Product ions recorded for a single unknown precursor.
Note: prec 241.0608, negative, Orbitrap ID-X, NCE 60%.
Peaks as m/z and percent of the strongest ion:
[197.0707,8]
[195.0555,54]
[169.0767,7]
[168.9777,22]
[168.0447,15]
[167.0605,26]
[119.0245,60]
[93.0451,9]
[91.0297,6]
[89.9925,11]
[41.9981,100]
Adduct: [M-H]-. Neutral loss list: CO2 (carbon dioxide) to 197.0707, CH2O2 (formic acid (or H2O + CO)) to 195.0555. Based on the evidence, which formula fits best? C13H10N2O3. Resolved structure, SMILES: O=C(Nc1cnccc1C(=O)O)c1ccccc1.
